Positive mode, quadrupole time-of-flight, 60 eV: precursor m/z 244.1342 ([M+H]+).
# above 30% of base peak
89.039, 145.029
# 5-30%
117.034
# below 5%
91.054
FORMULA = C15H17NO2
SMILES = CC(C)C1CC1NC(=O)c1coc2ccccc12
